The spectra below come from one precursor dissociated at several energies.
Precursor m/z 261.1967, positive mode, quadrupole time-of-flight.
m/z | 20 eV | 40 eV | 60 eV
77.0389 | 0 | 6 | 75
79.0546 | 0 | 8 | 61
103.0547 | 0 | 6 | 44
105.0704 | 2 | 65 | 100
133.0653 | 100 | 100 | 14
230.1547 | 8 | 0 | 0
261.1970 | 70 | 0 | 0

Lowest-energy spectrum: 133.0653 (C9H9O+) on top. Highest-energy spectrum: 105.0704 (C8H9+) on top.
adduct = [M+H]+
fragments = 133.0653 C9H9O+; 105.0704 C8H9+; 103.0547 C8H7+; 79.0546 C6H7+; 77.0389 C6H5+
formula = C16H24N2O
name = {[1-(2,4-dimethylbenzoyl)piperidin-3-yl]methyl}(methyl)amine
smiles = CNCC1CCCN(C(=O)c2ccc(C)cc2C)C1
